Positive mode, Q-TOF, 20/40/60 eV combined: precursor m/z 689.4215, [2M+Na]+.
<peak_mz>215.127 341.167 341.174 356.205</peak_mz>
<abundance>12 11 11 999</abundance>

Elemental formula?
C17H27N5O2
Translate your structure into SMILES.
CN(CCC(=O)N1CCOCC1)C1CCCN(c2cccnn2)C1
